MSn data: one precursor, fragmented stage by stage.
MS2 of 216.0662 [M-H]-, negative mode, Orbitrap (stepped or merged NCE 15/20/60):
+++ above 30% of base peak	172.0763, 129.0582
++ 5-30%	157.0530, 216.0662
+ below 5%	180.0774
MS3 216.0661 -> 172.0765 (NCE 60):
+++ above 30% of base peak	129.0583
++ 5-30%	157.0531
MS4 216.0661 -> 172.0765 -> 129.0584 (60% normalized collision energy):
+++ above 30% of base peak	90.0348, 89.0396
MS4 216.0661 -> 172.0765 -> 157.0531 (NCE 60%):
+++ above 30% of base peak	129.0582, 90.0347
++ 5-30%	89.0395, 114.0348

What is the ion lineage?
C12H10NO3- -(CO2)-> C11H10NO- -(C2H3O)-> C9H7N-
C12H10NO3- -(CO2)-> C11H10NO- -(CH3)-> C10H7NO-
Formula	C12H11NO3
Smiles	O(C)c1cccc(-c2c[nH]cc2C(=O)O)c1
